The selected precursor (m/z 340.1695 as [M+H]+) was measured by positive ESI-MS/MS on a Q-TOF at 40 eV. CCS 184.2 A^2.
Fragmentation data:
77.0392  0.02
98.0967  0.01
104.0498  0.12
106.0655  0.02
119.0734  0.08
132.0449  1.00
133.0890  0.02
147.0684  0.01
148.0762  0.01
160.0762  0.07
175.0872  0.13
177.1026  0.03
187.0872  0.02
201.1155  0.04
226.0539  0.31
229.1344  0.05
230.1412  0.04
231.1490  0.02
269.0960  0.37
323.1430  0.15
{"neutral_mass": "339.1617", "candidate_formulas": "C16H25N3O3S (+1.7 ppm), C14H27F2N3S2 (+2.3 ppm), C18H26ClNO3 (+6.2 ppm); 41 CHNOPSFCl formulas within 10 ppm", "formula": "C16H25N3O3S", "fragments": "323.1430 C16H23N2O3S+, 269.0960 C12H17N2O3S+, 226.0539 C10H12NO3S+, 175.0872 C10H11N2O+, 132.0449 C8H6NO+", "rdbe": "6", "name": "N-{[4-(3,3-dimethylpiperazine-1-carbonyl)phenyl]methyl}ethane-1-sulfonamide", "smiles": "CCS(=O)(=O)NCc1ccc(C(=O)N2CCNC(C)(C)C2)cc1"}
